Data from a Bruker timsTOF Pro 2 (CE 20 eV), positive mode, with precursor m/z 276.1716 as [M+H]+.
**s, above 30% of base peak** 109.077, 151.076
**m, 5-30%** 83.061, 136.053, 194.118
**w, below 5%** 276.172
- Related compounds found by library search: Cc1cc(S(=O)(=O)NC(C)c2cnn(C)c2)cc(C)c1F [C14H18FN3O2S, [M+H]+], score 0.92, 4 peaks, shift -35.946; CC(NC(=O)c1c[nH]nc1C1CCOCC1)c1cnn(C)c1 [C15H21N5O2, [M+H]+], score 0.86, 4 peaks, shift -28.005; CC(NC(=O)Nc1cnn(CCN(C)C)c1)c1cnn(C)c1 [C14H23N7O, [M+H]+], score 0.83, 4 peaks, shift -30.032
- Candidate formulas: C8H21N9S (+0.9 ppm), C15H21N3O2 (+3.4 ppm), C10H21F4N3O (+8.2 ppm), C12H25N3O2S (-8.8 ppm), C10H19F2N7 (-9.7 ppm); 10 CHNOPSFCl formulas within 10 ppm
- What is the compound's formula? C15H21N3O2
- Give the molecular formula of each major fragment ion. 194.118 C11H16NO2+, 151.076 C9H11O2+, 109.077 C6H9N2+, 83.061 C4H7N2+
- Proposed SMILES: COc1cccc(CNC(C)c2nccn2C)c1OC
